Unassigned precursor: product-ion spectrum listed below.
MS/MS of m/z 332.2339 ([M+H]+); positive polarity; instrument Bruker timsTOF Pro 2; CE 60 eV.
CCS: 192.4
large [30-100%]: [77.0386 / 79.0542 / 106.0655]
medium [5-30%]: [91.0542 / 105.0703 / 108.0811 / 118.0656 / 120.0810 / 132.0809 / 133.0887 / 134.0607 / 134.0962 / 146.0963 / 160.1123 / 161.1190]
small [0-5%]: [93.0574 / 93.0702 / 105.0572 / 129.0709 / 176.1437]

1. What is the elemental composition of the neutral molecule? C19H29N3O2
2. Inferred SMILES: Cc1c(NC(C)C(C)C)cccc1C(=O)NC1CCC(=O)N(C)C1
